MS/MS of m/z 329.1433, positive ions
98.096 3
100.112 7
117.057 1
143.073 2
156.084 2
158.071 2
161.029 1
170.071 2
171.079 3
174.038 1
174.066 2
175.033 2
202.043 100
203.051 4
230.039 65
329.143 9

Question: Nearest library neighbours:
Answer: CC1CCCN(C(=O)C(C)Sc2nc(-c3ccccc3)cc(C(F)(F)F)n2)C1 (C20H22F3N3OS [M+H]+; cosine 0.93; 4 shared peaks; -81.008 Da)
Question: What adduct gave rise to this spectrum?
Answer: [M+H]+
Question: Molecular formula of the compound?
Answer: C17H20N4OS
Question: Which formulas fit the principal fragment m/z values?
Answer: 230.039 C11H8N3OS+; 202.043 C10H8N3S+; 100.112 C6H14N+
Question: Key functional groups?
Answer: amide; thioether; pyridine; piperidine
Question: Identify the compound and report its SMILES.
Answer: CC1CCN(C(=O)CSc2ccc(-c3cccnc3)nn2)CC1
Question: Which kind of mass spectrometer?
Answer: Orbitrap ID-X
Question: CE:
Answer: NCE 45
